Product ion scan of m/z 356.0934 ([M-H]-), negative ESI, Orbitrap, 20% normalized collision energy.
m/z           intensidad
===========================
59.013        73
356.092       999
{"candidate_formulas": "C16H21Cl2N3O2 (-1.1 ppm), C11H18ClF2N5O4 (-2.4 ppm), C10H21ClF4N3O2P (+3.0 ppm); 49 CHNOPSFCl formulas within 5 ppm", "formula": "C16H21Cl2N3O2", "class": "Organoheterocyclic compounds > Benzimidazoles", "smiles": "Cn1c(CCCC(=O)O)nc2cc(N(CCCl)CCCl)ccc21", "name": "Bendamustine"}
